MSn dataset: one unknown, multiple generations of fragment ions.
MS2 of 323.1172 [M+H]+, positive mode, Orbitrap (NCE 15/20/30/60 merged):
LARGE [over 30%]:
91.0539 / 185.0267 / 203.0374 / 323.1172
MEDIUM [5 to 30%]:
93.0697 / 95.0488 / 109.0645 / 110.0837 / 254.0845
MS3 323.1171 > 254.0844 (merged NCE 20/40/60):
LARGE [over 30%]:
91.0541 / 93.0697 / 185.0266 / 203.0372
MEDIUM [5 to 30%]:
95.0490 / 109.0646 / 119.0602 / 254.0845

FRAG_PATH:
C14H19N4O3S+ -(C2H3N3)-> C12H16NO3S+
1. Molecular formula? C14H18N4O3S
2. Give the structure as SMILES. COc1ccc(C)cc1S(=O)(=O)N1CCC(n2ccnn2)C1
